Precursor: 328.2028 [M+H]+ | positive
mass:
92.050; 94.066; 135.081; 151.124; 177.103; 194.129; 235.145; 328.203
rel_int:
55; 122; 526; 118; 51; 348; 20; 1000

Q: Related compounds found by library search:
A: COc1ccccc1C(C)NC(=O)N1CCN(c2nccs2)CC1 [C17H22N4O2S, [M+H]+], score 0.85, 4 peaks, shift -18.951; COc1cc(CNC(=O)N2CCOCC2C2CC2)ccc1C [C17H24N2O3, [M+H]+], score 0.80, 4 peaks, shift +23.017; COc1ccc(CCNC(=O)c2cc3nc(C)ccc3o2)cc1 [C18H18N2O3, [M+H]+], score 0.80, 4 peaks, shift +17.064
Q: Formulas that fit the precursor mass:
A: C10H27FN7O2P (+2.2 ppm), C19H25N3O2 (+2.6 ppm), C9H26FN9OS (-3.0 ppm), C18H30ClNO2 (-3.0 ppm), C16H26F5N (-9.2 ppm); 28 CHNOPSFCl formulas within 10 ppm
Q: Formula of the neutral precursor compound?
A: C19H25N3O2
Q: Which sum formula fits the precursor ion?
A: C19H26N3O2+
Q: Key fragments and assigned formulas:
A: 194.129 C10H16N3O+; 177.103 C10H13N2O+; 151.124 C9H15N2+; 135.081 C9H11O+; 94.066 C6H8N+; 92.050 C6H6N+
Q: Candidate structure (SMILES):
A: COc1ccccc1C(C)NC(=O)N(Cc1cccnc1)C(C)C
Q: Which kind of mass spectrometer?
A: Bruker timsTOF Pro 2
Q: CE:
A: 20 eV
Q: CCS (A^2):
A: 177.2
